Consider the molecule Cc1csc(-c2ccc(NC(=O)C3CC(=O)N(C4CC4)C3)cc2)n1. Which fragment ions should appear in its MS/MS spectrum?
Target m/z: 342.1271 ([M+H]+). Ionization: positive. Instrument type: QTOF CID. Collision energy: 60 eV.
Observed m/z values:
**High (over 30%)** 163.0454, 190.0561, 191.0648, 192.0485, 217.0438, 245.0749
**Mid (5 to 30%)** 119.0603, 189.0486
